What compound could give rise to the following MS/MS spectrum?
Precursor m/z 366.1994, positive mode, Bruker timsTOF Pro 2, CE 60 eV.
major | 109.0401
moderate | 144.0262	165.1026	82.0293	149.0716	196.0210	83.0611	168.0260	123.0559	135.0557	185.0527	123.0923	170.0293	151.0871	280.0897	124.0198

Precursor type [M+H]+; M(neutral) = 366.1994 - 1.0073 = 365.1921 Da.
Of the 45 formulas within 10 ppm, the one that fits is C19H25F2N3O2 (+1.8 ppm, RDBE 8).
Peak-by-peak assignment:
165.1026 C9H13N2O+, loss of C10H13F2NO
151.0871 C8H11N2O+, loss of C11H15F2NO
144.0262 C6H4F2NO+, loss of C13H22N2O
124.0198 C6H3FNO+, loss of C13H23FN2O
109.0401 C5H5N2O+, loss of C14H21F2NO
83.0611 C4H7N2+, loss of C15H19F2NO2
Explained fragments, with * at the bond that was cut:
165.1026 *C(=O)c1cn(C)nc1C(C)(C)C
144.0262 *Nc1cc(F)c(O*)c(F)c1
109.0401 *C(=O)c1cn(C)nc1*
83.0611 *c1cn(C)nc1*
The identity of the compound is Cn1cc(C(=O)Nc2cc(F)c(OC(C)(C)C)c(F)c2)c(C(C)(C)C)n1, formula C19H25F2N3O2.
